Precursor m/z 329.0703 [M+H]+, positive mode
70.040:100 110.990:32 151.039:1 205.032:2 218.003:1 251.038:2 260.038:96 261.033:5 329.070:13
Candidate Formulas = C15H12N4O3S (0.0 ppm), C13H14F2N4S2 (+0.7 ppm), C16H18Cl2O3 (-0.8 ppm), C9H17ClF4N2O2S (-1.6 ppm), C10H16O12 (-3.5 ppm); 47 CHNOPSFCl formulas within 5 ppm
Formula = C15H12N4O3S
Fragments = 260.038 C13H10NO3S+; 110.990 C5H3OS+; 70.040 C2H4N3+
Smiles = C(=Nn1cnnc1)c1ccc(OC(=O)c2cccs2)c(OC)c1
Instrument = Orbitrap ID-X
Collision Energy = NCE 20%
